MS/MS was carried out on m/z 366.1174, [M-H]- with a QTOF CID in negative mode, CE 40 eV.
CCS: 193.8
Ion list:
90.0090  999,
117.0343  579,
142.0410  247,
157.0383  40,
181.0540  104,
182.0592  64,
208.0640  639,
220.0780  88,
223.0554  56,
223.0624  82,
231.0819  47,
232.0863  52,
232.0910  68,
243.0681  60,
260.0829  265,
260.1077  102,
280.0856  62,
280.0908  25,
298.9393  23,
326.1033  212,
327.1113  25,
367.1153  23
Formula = C19H15F2N5O
Name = 4-(5-amino-4-cyano-1H-pyrazol-1-yl)-N-(2,2-difluoro-1-phenylethyl)benzamide
Smiles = c1cc(C(=O)NC(c2ccccc2)C(F)F)ccc1-n1ncc(C#N)c1N
